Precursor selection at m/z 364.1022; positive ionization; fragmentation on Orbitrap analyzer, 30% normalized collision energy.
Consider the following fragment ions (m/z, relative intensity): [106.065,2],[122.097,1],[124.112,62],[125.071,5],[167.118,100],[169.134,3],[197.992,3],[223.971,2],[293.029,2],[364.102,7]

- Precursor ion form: [M+H]+
- State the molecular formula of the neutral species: C17H22BrN3O
- Looking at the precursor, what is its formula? C17H23BrN3O+
- Which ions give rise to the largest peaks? 197.992 C8H9BrN+, 167.118 C9H15N2O+, 125.071 C6H9N2O+, 124.112 C8H14N+
- Structure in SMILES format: CC1CN(C2CC2)CC1NC(=O)N1Cc2ccc(Br)cc2C1
